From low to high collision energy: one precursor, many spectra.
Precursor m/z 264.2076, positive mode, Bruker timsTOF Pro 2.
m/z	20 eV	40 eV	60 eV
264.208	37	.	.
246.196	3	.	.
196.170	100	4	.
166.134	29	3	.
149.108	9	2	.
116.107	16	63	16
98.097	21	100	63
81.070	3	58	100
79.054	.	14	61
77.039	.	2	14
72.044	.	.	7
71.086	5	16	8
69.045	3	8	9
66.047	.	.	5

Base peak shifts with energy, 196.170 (C12H22NO+) first, then 81.070 (C6H9+) at the top of the ramp.
Q: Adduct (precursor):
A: [M+H]+
Q: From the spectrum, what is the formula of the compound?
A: C15H25N3O
Q: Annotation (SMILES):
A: c1ccn(C2CCCCC2NC(=O)C(CC)CC)n1
